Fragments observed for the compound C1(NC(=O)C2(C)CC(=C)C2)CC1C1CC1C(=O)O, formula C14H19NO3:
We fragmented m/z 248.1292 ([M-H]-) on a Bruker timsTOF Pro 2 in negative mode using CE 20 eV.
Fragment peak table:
ABUNDANT [above 30% of base peak]: 124.0765 / 176.1078 / 204.1397 / 248.1298
LESS ABUNDANT [5-30%]: 122.0608 / 150.0921 / 164.1080 / 230.1188
LOW ABUNDANCE [below 5%]: 96.0820 / 107.0504 / 123.0450 / 163.1002
Ion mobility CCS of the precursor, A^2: 160.4
